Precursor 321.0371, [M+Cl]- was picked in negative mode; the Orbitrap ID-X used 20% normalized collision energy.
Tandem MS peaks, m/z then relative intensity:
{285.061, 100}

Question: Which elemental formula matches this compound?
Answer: C11H9F3N4O2
Question: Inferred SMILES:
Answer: O=C(NCc1ccc(OC(F)(F)F)cc1)c1cn[nH]n1
Question: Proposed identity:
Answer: N-{[4-(trifluoromethoxy)phenyl]methyl}-1H-1,2,3-triazole-4-carboxamide
